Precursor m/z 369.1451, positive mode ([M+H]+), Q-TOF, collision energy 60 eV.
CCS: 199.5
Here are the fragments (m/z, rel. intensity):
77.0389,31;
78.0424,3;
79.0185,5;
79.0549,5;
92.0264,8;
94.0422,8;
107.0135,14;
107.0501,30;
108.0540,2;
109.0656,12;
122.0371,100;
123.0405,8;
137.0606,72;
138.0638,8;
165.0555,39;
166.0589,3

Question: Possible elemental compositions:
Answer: C19H26FO2PS (+0.8 ppm), C20H20N2O5 (+1.6 ppm), C17H27ClF2O2S (-2.7 ppm), C12H25ClN6O3S (-5.2 ppm), C12H21FN4O8 (+9.5 ppm); 103 CHNOPSFCl formulas within 10 ppm
Question: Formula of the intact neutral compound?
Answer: C20H20N2O5
Question: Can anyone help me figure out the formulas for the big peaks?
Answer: 165.0555 C9H9O3+, 137.0606 C8H9O2+, 122.0371 C7H6O2+
Question: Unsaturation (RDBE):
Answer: 12
Question: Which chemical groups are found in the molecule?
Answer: amide; imide; methoxy; benzene ring
Question: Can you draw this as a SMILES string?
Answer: COc1cc(OC)cc(C(=O)Nc2ccc(CN3C(=O)CCC3=O)cc2)c1
